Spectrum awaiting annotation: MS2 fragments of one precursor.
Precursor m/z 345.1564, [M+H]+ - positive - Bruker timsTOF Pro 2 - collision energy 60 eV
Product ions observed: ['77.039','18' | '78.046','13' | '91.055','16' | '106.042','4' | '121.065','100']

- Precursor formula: C17H21N4O4+
- Note: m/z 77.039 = C6H5+
- what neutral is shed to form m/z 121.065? C9H12N4O3
- Which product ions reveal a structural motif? 121.065 = methoxybenzyl, 91.055 = benzyl/tropylium, 77.039 = phenyl
- Identify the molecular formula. C17H20N4O4
- Functional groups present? carboxylic acid; methoxy; urea; benzene ring; pyrrolidine; pyrazole
- Give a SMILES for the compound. COc1ccc(Cn2ccc(NC(=O)N3CCC(C(=O)O)C3)n2)cc1
- What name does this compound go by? 1-({1-[(4-methoxyphenyl)methyl]-1H-pyrazol-3-yl}carbamoyl)pyrrolidine-3-carboxylic acid
